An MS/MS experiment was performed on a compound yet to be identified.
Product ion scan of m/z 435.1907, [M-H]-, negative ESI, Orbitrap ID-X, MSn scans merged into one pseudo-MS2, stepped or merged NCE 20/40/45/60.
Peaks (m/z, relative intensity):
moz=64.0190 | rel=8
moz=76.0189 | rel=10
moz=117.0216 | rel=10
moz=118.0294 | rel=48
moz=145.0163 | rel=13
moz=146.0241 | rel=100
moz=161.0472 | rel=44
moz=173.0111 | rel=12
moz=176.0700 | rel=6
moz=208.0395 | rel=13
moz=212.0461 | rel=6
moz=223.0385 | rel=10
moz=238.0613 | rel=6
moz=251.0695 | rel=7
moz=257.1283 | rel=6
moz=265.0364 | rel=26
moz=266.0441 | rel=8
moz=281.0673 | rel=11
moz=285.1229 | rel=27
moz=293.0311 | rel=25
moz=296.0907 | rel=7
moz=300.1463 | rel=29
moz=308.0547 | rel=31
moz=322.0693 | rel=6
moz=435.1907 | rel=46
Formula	C25H28N2O5
Smiles	COc1ccc(-c2c(NC(=O)CN3CCC(C)CC3)oc3ccccc3c2=O)cc1OC
